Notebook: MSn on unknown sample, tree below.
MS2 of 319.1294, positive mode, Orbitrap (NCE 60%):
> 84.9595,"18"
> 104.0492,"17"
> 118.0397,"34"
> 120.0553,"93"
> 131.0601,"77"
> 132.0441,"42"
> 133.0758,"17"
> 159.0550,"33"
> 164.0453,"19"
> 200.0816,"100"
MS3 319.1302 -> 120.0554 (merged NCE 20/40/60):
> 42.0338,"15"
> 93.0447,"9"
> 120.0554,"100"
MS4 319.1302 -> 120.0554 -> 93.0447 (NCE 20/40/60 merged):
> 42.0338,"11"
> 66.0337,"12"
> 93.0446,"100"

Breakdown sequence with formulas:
C17H15N6O+ -(C11H9N3O)-> C6H6N3+ -(CHN)-> C5H5N2+
Note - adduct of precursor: [M+H]+. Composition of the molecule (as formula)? C17H14N6O. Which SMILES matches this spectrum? Cc1cc(NC(=O)c2ccc3nccn3n2)n(-c2ccccc2)n1.
